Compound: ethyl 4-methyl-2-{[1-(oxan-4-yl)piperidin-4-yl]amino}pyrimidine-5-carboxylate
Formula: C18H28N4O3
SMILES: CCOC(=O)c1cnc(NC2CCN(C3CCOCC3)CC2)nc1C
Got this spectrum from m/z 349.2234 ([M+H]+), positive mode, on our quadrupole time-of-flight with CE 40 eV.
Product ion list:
moz <- c(70.065, 79.054, 81.070, 84.081, 98.097, 114.092, 124.113, 154.061, 168.139, 182.093, 192.077, 206.092, 220.109, 234.124, 248.139, 349.224)
height <- c(9, 3, 8, 8, 19, 9, 100, 6, 70, 9, 6, 6, 19, 9, 13, 5)
CCS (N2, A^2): 186.1
